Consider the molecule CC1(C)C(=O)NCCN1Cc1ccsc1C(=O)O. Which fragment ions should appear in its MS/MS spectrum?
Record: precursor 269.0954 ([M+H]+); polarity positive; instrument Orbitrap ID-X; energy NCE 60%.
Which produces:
44.0493=3 = C2H6N+|44.9792=3|58.0649=7 = C3H8N+|69.0332=2 = C4H5O+|85.0103=56 = C4H5S+|97.0103=7 = C5H5S+|112.0753=4 = C6H10NO+|113.0052=5 = C5H5OS+|
125.0052=6 = C6H5OS+|138.9845=8 = C6H3O2S+|141.0002=100 = C6H5O2S+|166.0319=3 = C8H8NOS+|180.0477=4 = C9H10NOS+|198.0582=2 = C9H12NO2S+
